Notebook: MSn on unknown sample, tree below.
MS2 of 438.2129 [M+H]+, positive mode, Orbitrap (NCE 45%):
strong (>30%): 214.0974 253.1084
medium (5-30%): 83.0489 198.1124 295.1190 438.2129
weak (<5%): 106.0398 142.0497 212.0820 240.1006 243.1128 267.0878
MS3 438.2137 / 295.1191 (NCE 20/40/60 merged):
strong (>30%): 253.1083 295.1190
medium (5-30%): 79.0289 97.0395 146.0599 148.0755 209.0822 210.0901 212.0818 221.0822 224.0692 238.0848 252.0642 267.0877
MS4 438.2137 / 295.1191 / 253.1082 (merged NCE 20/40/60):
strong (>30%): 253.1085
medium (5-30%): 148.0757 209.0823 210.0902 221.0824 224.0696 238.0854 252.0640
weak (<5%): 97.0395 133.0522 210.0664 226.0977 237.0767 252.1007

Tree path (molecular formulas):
C23H28N5O4+, minus C7H13NO2 gives C16H15N4O2+, minus C2H2O gives C14H13N4O+
Formula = C23H27N5O4
Smiles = C1CN(C(=O)CCNc2c(-c3ccc(OC)cc3)nc3cnccn23)CCC12OCCO2
Name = 1-{1,4-DIOXA-8-AZASPIRO[4.5]DECAN-8-YL}-3-{[2-(4-METHOXYPHENYL)IMIDAZO[1,2-A]PYRAZIN-3-YL]AMINO}PROPAN-1-ONE
